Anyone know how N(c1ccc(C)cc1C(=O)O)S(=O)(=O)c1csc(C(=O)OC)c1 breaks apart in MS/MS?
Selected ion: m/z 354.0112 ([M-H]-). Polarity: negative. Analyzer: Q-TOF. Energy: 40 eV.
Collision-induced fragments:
tall, over 30% at m/z 310.022 / 186.039.
medium, 5 to 30% at m/z 185.031 / 155.005 / 141.002 / 138.987 / 105.059 / 95.992.
Collision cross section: 177.0
